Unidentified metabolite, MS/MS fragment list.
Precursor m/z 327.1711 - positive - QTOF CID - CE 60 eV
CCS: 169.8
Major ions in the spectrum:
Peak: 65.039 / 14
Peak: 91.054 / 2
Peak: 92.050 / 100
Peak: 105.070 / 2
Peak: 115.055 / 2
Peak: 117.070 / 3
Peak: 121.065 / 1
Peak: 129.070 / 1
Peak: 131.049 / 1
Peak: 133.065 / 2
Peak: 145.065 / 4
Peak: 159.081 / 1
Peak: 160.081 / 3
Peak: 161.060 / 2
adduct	[M+H]+
formula	C19H22N2O3
smiles	c1(C(=O)N2CCc3cc(OC)c(OC)cc3CC2)cccc(C)n1
